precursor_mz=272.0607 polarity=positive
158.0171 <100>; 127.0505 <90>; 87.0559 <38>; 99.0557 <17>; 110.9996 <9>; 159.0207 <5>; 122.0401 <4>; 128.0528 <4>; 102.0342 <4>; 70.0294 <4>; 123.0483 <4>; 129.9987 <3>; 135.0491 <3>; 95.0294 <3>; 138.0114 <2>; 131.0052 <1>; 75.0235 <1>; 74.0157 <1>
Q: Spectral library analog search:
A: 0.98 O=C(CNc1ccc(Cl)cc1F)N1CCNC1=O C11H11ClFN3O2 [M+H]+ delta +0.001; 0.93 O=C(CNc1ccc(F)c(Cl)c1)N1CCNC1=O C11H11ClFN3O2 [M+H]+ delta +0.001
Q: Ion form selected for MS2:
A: [M+H]+
Q: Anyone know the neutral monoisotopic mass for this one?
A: 271.0524
Q: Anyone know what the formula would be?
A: C11H11ClFN3O2
Q: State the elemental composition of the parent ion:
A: C11H12ClFN3O2+
Q: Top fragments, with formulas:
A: 158.0171 C7H6ClFN+; 127.0505 C5H7N2O2+; 122.0401 C7H5FN+; 110.9996 C6H4Cl+; 102.0342 C7H4N+; 99.0557 C4H7N2O+; 87.0559 C3H7N2O+; 70.0294 C3H4NO+
Q: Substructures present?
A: amide, imide, aniline nitrogen, urea, benzene ring, aryl fluoride, aryl chloride
Q: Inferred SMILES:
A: O=C(CNc1cccc(Cl)c1F)N1CCNC1=O
Q: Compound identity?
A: 1-{2-[(3-chloro-2-fluorophenyl)amino]acetyl}imidazolidin-2-one
Q: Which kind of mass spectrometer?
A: Bruker timsTOF Pro 2
Q: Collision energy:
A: 40 eV
Q: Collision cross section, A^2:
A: 157.8
